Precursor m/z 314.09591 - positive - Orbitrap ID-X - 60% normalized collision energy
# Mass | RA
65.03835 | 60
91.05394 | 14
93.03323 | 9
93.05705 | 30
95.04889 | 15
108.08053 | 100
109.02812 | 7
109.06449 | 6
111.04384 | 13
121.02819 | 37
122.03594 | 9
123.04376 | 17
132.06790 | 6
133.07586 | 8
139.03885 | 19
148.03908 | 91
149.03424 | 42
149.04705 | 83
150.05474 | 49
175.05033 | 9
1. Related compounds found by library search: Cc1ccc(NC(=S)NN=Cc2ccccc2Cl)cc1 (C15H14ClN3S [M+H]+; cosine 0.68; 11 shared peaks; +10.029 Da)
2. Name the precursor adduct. [M+H]+
3. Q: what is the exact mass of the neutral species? 313.0885
4. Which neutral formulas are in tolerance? C16H15N3O2S (+0.4 ppm), C8H16F5N3O2S (+0.9 ppm), C24H11N (-1.6 ppm); 25 CHNOPSFCl formulas within 5 ppm
5. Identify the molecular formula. C16H15N3O2S
6. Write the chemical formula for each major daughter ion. 149.04705 C8H7NO2+; 148.03908 C8H6NO2+; 108.08053 C7H10N+
7. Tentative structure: N(=Cc1ccc2c(c1)OCO2)NC(=S)Nc1cccc(C)c1
